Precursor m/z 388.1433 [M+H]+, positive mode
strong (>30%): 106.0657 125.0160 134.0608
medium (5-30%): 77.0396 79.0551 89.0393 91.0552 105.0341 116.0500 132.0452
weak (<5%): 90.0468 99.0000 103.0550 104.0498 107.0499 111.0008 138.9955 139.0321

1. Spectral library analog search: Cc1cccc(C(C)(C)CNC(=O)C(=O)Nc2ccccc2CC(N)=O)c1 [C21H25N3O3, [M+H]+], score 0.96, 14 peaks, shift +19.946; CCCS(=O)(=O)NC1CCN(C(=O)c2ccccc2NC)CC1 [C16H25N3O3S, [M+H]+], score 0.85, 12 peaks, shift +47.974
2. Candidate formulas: C10H25N7O5S2 (+0.4 ppm), C20H22ClN3O3 (+2.7 ppm), C26H17N3O (-2.9 ppm), C15H28ClF2N3S2 (-5.4 ppm), C17H23ClF5NO (-7.3 ppm); 110 CHNOPSFCl formulas within 10 ppm
3. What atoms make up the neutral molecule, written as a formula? C20H22ClN3O3
4. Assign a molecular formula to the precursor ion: C20H23ClN3O3+
5. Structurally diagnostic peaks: 125.0160 = chlorobenzyl; 91.0552 = benzyl/tropylium; 77.0396 = phenyl
6. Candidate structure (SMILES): C(N)(=O)Cc1ccccc1NC(=O)C(=O)NCC(C)(C)c1cccc(Cl)c1
7. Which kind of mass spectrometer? Bruker timsTOF Pro 2
8. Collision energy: 60 eV
9. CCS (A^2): 189.8
